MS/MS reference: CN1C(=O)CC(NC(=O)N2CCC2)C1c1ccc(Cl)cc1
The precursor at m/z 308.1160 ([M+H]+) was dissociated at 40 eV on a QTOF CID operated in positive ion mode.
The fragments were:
101.0715 17
115.0547 17
116.0624 17
151.0315 20
173.0840 28
180.0586 15
208.0531 100
